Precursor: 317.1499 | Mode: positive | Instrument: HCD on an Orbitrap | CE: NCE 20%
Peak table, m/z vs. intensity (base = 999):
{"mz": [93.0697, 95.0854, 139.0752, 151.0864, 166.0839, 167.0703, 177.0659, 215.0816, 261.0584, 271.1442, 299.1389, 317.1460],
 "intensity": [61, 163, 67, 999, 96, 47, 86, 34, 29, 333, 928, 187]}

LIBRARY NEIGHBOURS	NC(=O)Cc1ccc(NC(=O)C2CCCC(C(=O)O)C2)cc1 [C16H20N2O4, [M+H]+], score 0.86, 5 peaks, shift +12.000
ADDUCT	[M+H]+
FORMULA	C17H20N2O4
FRAGMENTS	299.1389 C17H19N2O3+; 271.1442 C16H19N2O2+; 177.0659 C9H9N2O2+; 151.0864 C8H11N2O+; 95.0854 C7H11+
SMILES	CC(=O)Nc1ccc(NC(=O)C2CC(C)=CCC2C(=O)O)cc1
